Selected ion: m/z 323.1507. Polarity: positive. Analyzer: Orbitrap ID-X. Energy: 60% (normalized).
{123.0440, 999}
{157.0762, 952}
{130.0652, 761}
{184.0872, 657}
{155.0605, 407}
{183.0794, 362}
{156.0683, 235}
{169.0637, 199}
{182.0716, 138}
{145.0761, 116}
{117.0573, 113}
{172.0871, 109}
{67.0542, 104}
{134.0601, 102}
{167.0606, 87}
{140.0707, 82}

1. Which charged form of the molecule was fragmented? [M+H]+
2. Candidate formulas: C9H20FN8O2P (+1.0 ppm), C18H18N4O2 (+1.4 ppm), C10H22N6O4S (+3.4 ppm), C14H26O6S (-4.9 ppm); 20 CHNOPSFCl formulas within 5 ppm
3. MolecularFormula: C18H18N4O2
4. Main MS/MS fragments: 184.0872 C11H10N3+, 157.0762 C10H9N2+, 155.0605 C10H7N2+, 130.0652 C9H8N+, 123.0440 C7H7O2+
5. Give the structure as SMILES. Cc1cc(C(=O)N2CCc3[nH]cnc3C2c2cccnc2)oc1C
